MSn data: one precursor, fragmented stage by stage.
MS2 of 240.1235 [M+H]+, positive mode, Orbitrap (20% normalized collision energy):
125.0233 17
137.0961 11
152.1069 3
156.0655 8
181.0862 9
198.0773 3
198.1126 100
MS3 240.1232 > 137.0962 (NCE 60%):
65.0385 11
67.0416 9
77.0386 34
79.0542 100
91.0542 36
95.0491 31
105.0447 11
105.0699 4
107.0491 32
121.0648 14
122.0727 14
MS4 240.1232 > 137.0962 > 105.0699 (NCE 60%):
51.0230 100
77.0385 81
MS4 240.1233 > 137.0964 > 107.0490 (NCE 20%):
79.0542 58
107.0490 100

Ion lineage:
C12H18NO4+ -(C3H5NO3)-> C9H13O+ -(CH4O)-> C8H9+
C12H18NO4+ -(C3H5NO3)-> C9H13O+ -(C2H6)-> C7H7O+
Anyone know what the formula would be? C12H17NO4. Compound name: Campyrone C. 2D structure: COc1cc(C(NC(C)=O)C(C)C)oc(=O)c1. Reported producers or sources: Aspergillus niger.
